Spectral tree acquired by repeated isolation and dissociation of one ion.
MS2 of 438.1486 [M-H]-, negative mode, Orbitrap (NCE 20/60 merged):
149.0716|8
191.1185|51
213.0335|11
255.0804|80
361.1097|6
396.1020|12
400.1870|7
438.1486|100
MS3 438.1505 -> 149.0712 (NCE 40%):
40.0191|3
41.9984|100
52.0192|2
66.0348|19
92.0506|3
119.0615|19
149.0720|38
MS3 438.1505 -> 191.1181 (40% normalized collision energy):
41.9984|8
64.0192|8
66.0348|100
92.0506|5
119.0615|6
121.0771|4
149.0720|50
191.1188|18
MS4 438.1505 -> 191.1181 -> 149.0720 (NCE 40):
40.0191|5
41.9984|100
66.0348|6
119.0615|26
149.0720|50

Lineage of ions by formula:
C23H24N3O4S- -(C15H15NO3S)-> C8H9N2O-
C23H24N3O4S- -(C12H9NO3S)-> C11H15N2O- -(C3H6)-> C8H9N2O-
FORMULA: C23H25N3O4S
SMILES: CC(C)N1CCCn2cc(S(=O)(=O)Nc3ccc(Oc4ccccc4)cc3)cc2C1=O
NAME: 1-OXO-N-(4-PHENOXYPHENYL)-2-(PROPAN-2-YL)-1H,2H,3H,4H,5H-PYRROLO[1,2-A][1,4]DIAZEPINE-8-SULFONAMIDE
